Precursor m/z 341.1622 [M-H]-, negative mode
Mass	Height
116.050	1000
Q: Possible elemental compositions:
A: C18H22N4O3 (+0.8 ppm), C18H30O2S2 (+2.2 ppm), C14H30O7S (-5.1 ppm), C15H32Cl2N2S (+9.2 ppm), C13H20F2N8O (-9.8 ppm); 49 CHNOPSFCl formulas within 10 ppm
Q: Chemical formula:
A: C18H22N4O3
Q: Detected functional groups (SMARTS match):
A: carboxylic acid, amide, primary amine, benzene ring, piperidine, pyrazole
Q: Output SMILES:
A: NCCC1CCCCN1C(=O)c1cc(C(=O)O)n(-c2ccccc2)n1
Q: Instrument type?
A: Bruker timsTOF Pro 2
Q: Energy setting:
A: 60 eV
Q: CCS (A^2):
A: 275.3
